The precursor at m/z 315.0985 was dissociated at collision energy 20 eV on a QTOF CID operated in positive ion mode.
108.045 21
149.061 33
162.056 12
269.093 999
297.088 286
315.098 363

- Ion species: [M+H]+
- Which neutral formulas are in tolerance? C16H14N2O5 (+3.0 ppm), C10H16F2N2O7 (-4.2 ppm), C19H19ClS (+5.2 ppm); 61 CHNOPSFCl formulas within 10 ppm
- What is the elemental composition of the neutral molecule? C16H14N2O5
- Annotated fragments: 297.088 C16H13N2O4+, 269.093 C15H13N2O3+, 149.061 C9H9O2+
- Can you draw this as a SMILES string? c12cc(CNC(=O)c3ccc(C(=O)O)nc3)ccc1OCCO2
